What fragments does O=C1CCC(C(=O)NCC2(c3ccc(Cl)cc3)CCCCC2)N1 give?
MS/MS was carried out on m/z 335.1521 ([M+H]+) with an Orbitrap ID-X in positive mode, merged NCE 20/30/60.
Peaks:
minor (below 5%) at m/z 95.085 [C7H11+] / 56.049 [C3H6N+] / 81.070 [C6H9+].
intermediate (5-30%) at m/z 129.066 [C5H9N2O2+] / 139.031 [C8H8Cl+] / 224.120 [C13H19ClN+] / 207.094 [C13H16Cl+].
dominant (above 30% of base peak) at m/z 125.015 [C7H6Cl+] / 84.044 [C4H6NO+] / 335.152 [C18H24ClN2O2+].
